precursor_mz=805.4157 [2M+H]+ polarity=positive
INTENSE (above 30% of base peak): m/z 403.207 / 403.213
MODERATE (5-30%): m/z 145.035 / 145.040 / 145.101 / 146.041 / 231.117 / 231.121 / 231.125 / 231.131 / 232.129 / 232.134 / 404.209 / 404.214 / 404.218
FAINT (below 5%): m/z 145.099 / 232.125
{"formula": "C24H26N4O2", "smiles": "n1c[nH]c2ccc(C(=O)N3CCN(C(=O)C4(c5ccccc5C)CCC4)CC3)cc12", "instrument": "Bruker timsTOF Pro 2", "collision_energy": "40 eV", "ccs": "288.0"}
